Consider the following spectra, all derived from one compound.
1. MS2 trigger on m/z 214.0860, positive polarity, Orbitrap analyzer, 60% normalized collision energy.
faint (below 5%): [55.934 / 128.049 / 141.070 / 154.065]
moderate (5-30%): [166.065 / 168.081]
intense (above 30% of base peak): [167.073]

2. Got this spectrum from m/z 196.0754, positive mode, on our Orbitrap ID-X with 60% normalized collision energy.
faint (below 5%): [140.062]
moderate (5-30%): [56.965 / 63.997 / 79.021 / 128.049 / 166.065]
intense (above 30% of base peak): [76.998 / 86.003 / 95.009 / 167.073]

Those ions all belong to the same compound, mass 213.0787 from 214.0860 as [M+H]+; 213.0787 from 196.0754 as [M+H-H2O]+.
FORMULA	C13H11NO2
FRAGMENTS	from the [M+H-H2O]+ precursor, 167.073 C12H9N+; 166.065 C12H8N+; 140.062 C11H8+; 128.049 C9H6N+
SMILES	O=C(O)C1(c2nccc3ccccc23)CC1
